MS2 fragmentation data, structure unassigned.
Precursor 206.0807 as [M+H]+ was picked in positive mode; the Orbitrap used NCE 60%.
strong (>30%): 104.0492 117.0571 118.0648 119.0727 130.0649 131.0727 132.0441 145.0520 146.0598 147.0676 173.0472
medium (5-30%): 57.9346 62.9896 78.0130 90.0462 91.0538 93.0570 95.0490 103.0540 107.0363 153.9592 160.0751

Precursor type [M+H]+; M(neutral) = 206.0807 - 1.0073 = 205.0734 Da.
5 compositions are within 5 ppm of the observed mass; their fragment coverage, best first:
C11H11NO3 -2.3 ppm, 94%
C5H12N5O2P +2.7 ppm, 84%
C9H13F2NS -1.2 ppm, 12%
C6H12ClN5O +1.9 ppm, 2%
Result: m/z 173.0472 explained (C10H7NO2+, C11H11NO3); not explained (C5H12N5O2P).
C11H11NO3 accounts for the largest share of fragment intensity and is selected (-2.3 ppm, RDBE 7).
Fragments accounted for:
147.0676 C9H9NO+, loss of C2H3O2
146.0598 C9H8NO+, loss of C2H4O2
145.0520 C9H7NO+, loss of C2H5O2
132.0441 C8H6NO+, loss of C3H6O2
119.0727 C8H9N+, loss of C3H3O3
118.0648 C8H8N+, loss of C3H4O3
117.0571 C8H7N+, loss of C3H5O3
Hit: 5-Methoxy-2-methyl-1H-indole-3-carboxylic acid, C11H11NO3, COc1ccc2[nH]c(C)c(C(=O)O)c2c1
